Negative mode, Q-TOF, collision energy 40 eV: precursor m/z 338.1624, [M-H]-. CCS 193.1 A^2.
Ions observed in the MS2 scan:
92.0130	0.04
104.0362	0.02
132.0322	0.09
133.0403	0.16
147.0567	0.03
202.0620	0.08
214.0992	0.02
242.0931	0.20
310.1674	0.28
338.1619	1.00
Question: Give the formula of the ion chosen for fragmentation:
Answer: C18H20N5O2-
Question: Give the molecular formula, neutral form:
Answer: C18H21N5O2
Question: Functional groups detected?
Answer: amide, piperidine, furan, imidazole, pyrazole
Question: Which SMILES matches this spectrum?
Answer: Cn1ccnc1CC1CCCN(C(=O)c2cc(-c3ccco3)[nH]n2)C1
